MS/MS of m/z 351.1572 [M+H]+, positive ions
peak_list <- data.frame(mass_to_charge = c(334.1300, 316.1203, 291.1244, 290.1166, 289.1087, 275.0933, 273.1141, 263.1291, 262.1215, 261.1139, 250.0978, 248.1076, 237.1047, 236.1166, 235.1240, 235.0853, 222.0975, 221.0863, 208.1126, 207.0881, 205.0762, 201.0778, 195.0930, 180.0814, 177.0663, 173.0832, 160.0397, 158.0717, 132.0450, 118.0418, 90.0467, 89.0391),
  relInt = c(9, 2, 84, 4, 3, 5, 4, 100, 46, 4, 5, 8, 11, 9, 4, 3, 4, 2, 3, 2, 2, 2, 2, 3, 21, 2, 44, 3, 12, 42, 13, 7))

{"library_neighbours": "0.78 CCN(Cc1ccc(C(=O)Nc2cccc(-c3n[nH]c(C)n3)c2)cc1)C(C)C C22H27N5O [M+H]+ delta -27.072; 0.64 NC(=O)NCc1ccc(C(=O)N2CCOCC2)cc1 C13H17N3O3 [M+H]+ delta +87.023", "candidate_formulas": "C10H20ClFN10O (+1.5 ppm), C20H21F3O2 (+1.6 ppm), C18H18N6O2 (+2.3 ppm), C11H23N6O5P (+9.1 ppm); 74 CHNOPSFCl formulas within 10 ppm", "formula": "C18H18N6O2", "fragments": "291.1244 C17H15N4O+, 263.1291 C16H15N4+, 160.0397 C9H6NO2+", "smiles": "c1ccc(-c2n[nH]c(C)n2)cc1NC(=O)c1ccc(CNC(N)=O)cc1", "name": "4-[(carbamoylamino)methyl]-N-[3-(5-methyl-1H-1,2,4-triazol-3-yl)phenyl]benzamide", "instrument": "Bruker timsTOF Pro 2", "collision_energy": "40 eV", "ccs": "180.7"}
